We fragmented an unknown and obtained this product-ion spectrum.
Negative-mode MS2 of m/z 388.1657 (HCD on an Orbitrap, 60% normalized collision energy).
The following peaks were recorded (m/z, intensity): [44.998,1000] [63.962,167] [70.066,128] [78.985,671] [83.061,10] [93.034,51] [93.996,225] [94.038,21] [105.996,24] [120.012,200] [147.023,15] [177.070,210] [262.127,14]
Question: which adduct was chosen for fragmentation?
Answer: [M+HCOO]-
Question: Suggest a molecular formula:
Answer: C14H25N5O3S
Question: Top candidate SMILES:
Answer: CCn1nc(C)c(NC(=O)N2CCCN(S(C)(=O)=O)CC2)c1C
